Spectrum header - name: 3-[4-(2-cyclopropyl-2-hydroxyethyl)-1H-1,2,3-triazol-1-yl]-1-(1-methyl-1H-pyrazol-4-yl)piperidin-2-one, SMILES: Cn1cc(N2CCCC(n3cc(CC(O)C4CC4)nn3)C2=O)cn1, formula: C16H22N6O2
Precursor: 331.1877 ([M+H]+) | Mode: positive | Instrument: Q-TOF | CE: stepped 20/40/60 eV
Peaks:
MZ         rel. int.  annotation
77.0388    3
91.0546    8
93.0575    2
95.0606    3          C5H7N2+
106.0658   3
108.0560   20         C5H6N3+
110.0711   12         C5H8N3+
120.0813   2
136.0875   6          C7H10N3+
148.0875   5          C8H10N3+
150.1034   100        C8H12N3+
160.1130   5
162.1282   3
165.1139   2          C8H13N4+
178.0983   12         C9H12N3O+
179.1045   6
285.1714   17
313.1776   42         C16H21N6O+
331.1881   2          C16H23N6O2+
Collision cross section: 185.3
